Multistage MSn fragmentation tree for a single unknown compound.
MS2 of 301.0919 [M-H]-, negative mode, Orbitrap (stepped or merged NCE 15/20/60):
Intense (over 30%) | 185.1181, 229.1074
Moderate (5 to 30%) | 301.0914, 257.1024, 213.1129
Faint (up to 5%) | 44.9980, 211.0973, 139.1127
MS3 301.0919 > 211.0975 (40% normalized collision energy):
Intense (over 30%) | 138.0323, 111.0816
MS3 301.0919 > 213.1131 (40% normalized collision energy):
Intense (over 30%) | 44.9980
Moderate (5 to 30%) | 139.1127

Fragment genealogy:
C13H17O8- -(C2H2O4)-> C11H15O4-
C13H17O8- -(C2O4)-> C11H17O4-
Question: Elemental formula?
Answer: C13H18O8
Question: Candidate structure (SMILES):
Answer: C=C(C(=O)O)C(CCCCCCOC(=O)C(=O)O)C(=O)O
